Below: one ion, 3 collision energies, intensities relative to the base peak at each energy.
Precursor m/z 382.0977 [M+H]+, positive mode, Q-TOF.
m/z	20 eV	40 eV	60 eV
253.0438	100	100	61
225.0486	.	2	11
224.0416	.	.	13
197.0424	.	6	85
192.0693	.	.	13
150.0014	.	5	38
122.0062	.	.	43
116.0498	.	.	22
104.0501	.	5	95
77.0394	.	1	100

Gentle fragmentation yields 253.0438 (C14H9N2OS+) as the main ion, while stronger fragmentation makes 77.0394 (C6H5+) the main ion.
{"formula": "C18H15N5O3S", "smiles": "c1(CCNC(=O)c2cn(-c3ccccc3)nc2-c2cccs2)nc(=O)o[nH]1", "name": "N-[2-(5-oxo-2,5-dihydro-1,2,4-oxadiazol-3-yl)ethyl]-1-phenyl-3-(thiophen-2-yl)-1H-pyrazole-4-carboxamide"}
